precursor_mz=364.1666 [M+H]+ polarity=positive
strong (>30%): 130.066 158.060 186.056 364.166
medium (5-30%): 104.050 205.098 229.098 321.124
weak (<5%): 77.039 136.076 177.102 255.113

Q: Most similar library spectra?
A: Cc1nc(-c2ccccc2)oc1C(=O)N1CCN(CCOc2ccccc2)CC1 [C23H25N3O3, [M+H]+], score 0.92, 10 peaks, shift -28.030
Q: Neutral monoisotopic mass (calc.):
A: 363.1583
Q: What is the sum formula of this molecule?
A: C21H21N3O3
Q: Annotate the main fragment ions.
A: 186.056 C11H8NO2+; 158.060 C10H8NO+; 130.066 C9H8N+
Q: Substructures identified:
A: amide; phenol; aniline nitrogen; benzene ring; piperazine
Q: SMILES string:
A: Cc1nc(-c2ccccc2)oc1C(=O)N1CCN(c2ccc(O)cc2)CC1
Q: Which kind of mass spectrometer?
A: Bruker timsTOF Pro 2
Q: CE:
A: 20/40/60 eV combined
Q: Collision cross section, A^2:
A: 198.1
